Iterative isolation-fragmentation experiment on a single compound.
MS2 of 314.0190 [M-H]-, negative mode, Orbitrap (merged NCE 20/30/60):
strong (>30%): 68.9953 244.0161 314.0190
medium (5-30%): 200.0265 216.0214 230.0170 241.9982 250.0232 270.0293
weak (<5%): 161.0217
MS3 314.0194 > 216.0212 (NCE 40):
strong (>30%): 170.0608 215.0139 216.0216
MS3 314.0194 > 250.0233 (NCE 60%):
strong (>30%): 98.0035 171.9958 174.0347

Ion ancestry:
C14H8ClF3NO2- -(C2HF3O)-> C12H7ClNO-
C14H8ClF3NO2- -(CHFO2)-> C13H7ClF2N-
{"formula": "C14H9ClF3NO2", "np_class": "Alkaloids; Tryptophan alkaloids", "name": "efavirenz", "smiles": "O=C1Nc2ccc(Cl)cc2C(C#CC2CC2)(C(F)(F)F)O1", "main_family": "Trichocomaceae"}
